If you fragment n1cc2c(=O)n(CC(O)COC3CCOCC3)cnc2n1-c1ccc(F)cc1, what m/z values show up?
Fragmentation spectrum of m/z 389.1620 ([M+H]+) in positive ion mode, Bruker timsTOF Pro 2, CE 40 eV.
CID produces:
short (below 5%): 85.0657 [C5H9O+]; 176.0607; 187.0319; 204.0679; 317.1044 [C15H14FN4O3+]. medium (5-30%): 204.0573; 213.0583 [C11H6FN4+]; 214.0404; 269.0836 [C14H10FN4O+]; 305.1050 [C14H14FN4O3+]. tall (above 30% of base peak): 231.0683 [C11H8FN4O+]; 243.0690 [C12H8FN4O+]; 287.0945 [C14H12FN4O2+].
CCS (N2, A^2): 191.6
